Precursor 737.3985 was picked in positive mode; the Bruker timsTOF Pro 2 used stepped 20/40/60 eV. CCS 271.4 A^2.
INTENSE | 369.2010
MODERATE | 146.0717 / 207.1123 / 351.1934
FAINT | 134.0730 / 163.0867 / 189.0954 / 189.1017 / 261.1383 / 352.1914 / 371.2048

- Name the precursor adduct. [2M+H]+
- Based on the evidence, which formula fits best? C19H24N6O2
- List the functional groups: amide, pyridine, pyrazole
- SMILES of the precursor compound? CCn1nc2c(c1C(=O)NCc1nnc3ccc(C)cn13)CC(C)OC2C
